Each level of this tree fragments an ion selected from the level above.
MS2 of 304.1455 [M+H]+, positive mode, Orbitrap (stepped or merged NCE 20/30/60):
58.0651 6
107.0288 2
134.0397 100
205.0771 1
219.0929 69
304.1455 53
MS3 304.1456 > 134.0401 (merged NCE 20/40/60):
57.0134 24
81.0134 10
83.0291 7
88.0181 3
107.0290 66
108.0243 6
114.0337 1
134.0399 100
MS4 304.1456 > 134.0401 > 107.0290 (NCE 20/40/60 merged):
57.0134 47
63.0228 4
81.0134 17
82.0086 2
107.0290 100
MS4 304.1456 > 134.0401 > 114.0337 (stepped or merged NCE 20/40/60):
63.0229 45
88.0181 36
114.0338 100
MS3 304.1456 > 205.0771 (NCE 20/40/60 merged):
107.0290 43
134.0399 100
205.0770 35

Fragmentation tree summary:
C16H19FN3O2+ -(C8H14N2O2)-> C8H5FN+ -(CHN)-> C7H4F+
C16H19FN3O2+ -(C8H14N2O2)-> C8H5FN+ -(FH)-> C8H4N+
C16H19FN3O2+ -(C5H9NO)-> C11H10FN2O+
Q: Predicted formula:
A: C16H18FN3O2
Q: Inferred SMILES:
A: N#Cc1ccc(CN2CCOC(C(=O)NC3CC3)C2)c(F)c1
